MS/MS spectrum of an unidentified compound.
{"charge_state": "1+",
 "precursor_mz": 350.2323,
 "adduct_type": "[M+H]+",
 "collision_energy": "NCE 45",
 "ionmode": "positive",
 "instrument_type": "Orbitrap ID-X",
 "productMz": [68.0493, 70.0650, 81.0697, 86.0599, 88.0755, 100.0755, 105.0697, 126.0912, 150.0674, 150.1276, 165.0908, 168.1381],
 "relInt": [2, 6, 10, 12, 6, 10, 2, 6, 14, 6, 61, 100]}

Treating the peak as [M+H]+ leaves a neutral of 350.2323 - 1.0073 = 349.2250 Da.
Candidate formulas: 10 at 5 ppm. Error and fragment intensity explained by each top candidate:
C20H31NO4 -0.8 ppm, 100%
C14H32N5O3P +2.1 ppm, 67%
C13H28FN7O3 +3.6 ppm, 73%
The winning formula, C20H31NO4, shows a -0.8 ppm deviation and RDBE 6.
Interpretation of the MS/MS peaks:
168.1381 C10H18NO+, loss of C10H14O3
165.0908 C10H13O2+, loss of C10H19NO2
150.0674 C9H10O2+, loss of C11H22NO2
86.0599 C4H8NO+, loss of C16H24O3
81.0697 C6H9+, loss of C14H23NO4
Candidate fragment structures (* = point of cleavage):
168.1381 *C1CCCCC1N1CCC(O)C1
165.0908 *CCc1ccc(OC)c(OC)c1
150.0674 *Cc1ccc(OC)c(OC)c1
86.0599 *N1CCC(O)C1
So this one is Vernakalant, C20H31NO4, with SMILES COc1ccc(CCOC2CCCCC2N2CCC(O)C2)cc1OC.
